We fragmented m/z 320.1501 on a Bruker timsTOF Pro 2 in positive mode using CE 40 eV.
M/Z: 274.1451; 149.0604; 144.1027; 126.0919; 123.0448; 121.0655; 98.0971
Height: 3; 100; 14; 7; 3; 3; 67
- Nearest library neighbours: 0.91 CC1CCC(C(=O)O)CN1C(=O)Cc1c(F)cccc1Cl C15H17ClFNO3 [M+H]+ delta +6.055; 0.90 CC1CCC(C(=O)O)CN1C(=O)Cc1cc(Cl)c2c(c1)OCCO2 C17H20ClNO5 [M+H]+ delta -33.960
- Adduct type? [M+H]+
- What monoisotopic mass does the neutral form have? 319.1420
- Candidate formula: C17H21NO5
- Product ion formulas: 149.0604 C9H9O2+; 144.1027 C7H14NO2+; 98.0971 C6H12N+
- Write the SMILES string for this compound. CC1(C(=O)O)CCCN(C(=O)Cc2ccc3c(c2)OCCO3)C1
